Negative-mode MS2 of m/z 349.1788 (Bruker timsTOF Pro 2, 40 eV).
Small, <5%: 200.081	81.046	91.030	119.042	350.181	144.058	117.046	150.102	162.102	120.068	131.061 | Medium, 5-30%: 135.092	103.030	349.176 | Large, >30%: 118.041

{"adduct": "[M-H]-", "formula": "C19H22N6O", "smiles": "Cn1ccnc1C1C(CNc2cccnc2C#N)CCC(=O)N1C1CC1"}
